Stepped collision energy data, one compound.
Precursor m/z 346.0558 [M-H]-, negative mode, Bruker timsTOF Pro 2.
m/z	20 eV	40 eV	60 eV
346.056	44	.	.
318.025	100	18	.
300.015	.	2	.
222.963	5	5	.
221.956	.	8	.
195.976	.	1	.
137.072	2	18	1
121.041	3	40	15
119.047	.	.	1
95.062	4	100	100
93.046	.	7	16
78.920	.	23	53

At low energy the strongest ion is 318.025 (C14H13BrN3O-), but at high energy 95.062 (C5H7N2-) outgrows it.
Base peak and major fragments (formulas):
318.025 C14H13BrN3O-, 121.041 C6H5N2O-, 95.062 C5H7N2-, 93.046 C5H5N2-, 78.920 Br-
Based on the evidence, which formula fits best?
C16H18BrN3O
Structural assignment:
Cc1cc(CC(=O)NC2(c3ccc(Br)cc3)CCC2)n[nH]1
